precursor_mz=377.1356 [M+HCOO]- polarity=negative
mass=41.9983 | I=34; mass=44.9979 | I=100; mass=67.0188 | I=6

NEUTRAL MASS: 332.1372
FORMULA: C17H20N2O5
FRAGMENTS: 67.0188 C4H3O-; 41.9983 CNO-
RDBE: 9
SMILES: COc1cc(OC)cc(C(=O)NCCCNC(=O)c2ccco2)c1
INSTRUMENT: Orbitrap ID-X
COLLISION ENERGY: NCE 60
